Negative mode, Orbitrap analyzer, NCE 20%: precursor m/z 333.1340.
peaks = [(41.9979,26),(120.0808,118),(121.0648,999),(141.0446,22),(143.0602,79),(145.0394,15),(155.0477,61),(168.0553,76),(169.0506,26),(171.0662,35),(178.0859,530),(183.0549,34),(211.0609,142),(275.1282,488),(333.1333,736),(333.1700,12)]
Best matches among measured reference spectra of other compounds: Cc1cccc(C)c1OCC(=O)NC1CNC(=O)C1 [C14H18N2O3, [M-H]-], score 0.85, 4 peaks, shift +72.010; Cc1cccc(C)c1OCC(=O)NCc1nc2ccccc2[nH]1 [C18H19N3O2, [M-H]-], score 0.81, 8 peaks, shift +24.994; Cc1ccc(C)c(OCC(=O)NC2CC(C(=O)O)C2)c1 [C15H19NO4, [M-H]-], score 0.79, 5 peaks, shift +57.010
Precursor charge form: [M-H]-
Q: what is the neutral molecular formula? C19H18N4O2
Precursor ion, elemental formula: C19H17N4O2-
Deduced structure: Cc1cc(C)cc(OCC(=O)NN=Cc2cnc3ccccc3n2)c1
